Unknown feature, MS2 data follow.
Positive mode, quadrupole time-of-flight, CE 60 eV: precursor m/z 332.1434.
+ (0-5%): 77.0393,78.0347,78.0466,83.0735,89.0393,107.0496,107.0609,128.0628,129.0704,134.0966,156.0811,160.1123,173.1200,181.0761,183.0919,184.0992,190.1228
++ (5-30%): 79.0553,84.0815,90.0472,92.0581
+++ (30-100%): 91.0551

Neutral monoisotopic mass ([M+H]+): 332.1434 - 1.0073 = 331.1361 Da
Formula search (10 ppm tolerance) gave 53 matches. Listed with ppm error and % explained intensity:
C15H15F2N7 +1.3 ppm, 96%
C17H21N3O2S +2.0 ppm, 100%
C12H16F3N7O -2.2 ppm, 97%
C10H18FN9OS +6.7 ppm, 100%
Rather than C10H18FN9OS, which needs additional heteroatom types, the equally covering C17H21N3O2S is selected (+2.0 ppm, RDBE 9).
Assign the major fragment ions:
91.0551 C7H7+, loss of C10H15N3O2S; benzyl/tropylium
90.0472 C7H6+, loss of C10H16N3O2S
89.0393 C7H5+, loss of C10H17N3O2S
84.0815 C5H10N+, loss of C12H12N2O2S; tetrahydropyridinium (piperidine type)
79.0553 C6H7+, loss of C11H15N3O2S
77.0393 C6H5+, loss of C11H17N3O2S; phenyl
Structural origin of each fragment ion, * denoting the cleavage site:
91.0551 *Cc1cccc(*)c1
90.0472 *Cc1cccc(*)c1
89.0393 *Cc1cccc(*)c1
84.0815 *N1CCCCC1
Solution: N-{[3-(piperidine-1-sulfonyl)phenyl]methyl}pyridin-2-amine (C17H21N3O2S), SMILES O=S(=O)(c1cccc(CNc2ccccn2)c1)N1CCCCC1.
